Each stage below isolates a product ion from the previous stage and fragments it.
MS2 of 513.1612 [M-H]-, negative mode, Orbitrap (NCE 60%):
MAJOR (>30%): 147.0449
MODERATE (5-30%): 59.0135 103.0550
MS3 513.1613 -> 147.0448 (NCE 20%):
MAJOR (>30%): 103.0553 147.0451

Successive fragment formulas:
C23H29O13- -(C14H22O11)-> C9H7O2-
{"formula": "C23H30O13", "smiles": "c1(C=CC(=O)OC2C(CO)OC(CO)(OC3OC(COC(C)=O)C(O)C(O)C3O)C2O)ccccc1"}
